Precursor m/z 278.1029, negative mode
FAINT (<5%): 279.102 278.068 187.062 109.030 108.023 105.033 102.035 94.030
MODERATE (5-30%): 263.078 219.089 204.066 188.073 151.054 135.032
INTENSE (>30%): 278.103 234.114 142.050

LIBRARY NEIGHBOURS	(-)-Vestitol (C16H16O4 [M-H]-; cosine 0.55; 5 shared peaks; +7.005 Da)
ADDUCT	[M-H]-
CANDIDATE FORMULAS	C14H17NO5 (-1.8 ppm), C10H18F5NS (+7.8 ppm), C12H22FNOS2 (-9.0 ppm); 20 CHNOPSFCl formulas within 10 ppm
FORMULA	C14H17NO5
PRECURSOR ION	C14H16NO5-
FRAGMENTS	263.078 C13H13NO5-, 234.114 C13H16NO3-, 219.089 C12H13NO3-, 204.066 C11H10NO3-, 142.050 C6H8NO3-
NEUTRAL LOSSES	CH3 (a methyl radical) to 263.078, CO2 (carbon dioxide) to 234.114
GROUPS	carboxylic acid; amide; methoxy; benzene ring
SMILES	COc1cccc(CNC(=O)C2CC2C(=O)O)c1OC
INSTRUMENT	Bruker timsTOF Pro 2
COLLISION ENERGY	stepped 20/40/60 eV
CCS	176.0
